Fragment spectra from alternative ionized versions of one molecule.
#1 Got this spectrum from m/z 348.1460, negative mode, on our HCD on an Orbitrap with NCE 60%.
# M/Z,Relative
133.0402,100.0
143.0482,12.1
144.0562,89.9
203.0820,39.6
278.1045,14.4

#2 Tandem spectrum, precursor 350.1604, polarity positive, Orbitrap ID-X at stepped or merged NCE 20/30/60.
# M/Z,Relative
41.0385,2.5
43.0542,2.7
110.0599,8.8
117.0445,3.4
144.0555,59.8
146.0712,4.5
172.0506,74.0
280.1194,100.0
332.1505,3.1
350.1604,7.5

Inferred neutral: 349.1533 from 348.1460 as [M-H]-; 349.1531 from 350.1604 as [M+H]+
What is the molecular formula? C19H19N5O2. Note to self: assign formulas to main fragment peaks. from the [M-H]- precursor, 278.1045 C15H12N5O-; 203.0820 C11H11N2O2-; 144.0562 C8H6N3-; 143.0482 C8H5N3-; 133.0402 C7H5N2O-. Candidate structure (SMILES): CC(C)C(=O)Nc1cccc(NC(=O)c2cccc(-c3ncn[nH]3)c2)c1.
